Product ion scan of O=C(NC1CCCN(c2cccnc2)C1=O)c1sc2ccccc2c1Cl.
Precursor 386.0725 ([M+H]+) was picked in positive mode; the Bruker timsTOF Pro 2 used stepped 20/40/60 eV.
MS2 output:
# strong [30-100%]
194.9672 [C9H4ClOS+]; 386.0746 [C19H17ClN3O2S+]
# medium [5-30%]
147.0926 [C9H11N2+]; 166.9725 [C8H4ClS+]
# weak [0-5%]
94.0535 [C5H6N2+]; 105.0458; 107.0614; 119.0613; 121.0402 [C6H5N2O+]; 123.0004; 191.1060; 312.0363 [C16H11ClN3S+]; 340.0311 [C17H11ClN3OS+]; 368.0635 [C19H15ClN3OS+]
Ion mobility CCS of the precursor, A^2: 194.1
